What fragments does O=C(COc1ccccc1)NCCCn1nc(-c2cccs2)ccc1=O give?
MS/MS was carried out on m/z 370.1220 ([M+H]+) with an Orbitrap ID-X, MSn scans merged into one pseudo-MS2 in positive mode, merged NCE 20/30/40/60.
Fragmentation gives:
MZ | rel. int. [%] | Ion
43.0416 | 43 | C2H5N+
51.0229 | 25 | 
99.0677 | 91 | C5H9NO+
107.0490 | 26 | C7H7O+
163.0324 | 24 | C8H7N2S+
191.0273 | 41 | C9H7N2OS+
192.1018 | 100 | C11H14NO2+
219.0587 | 76 | C11H11N2OS+
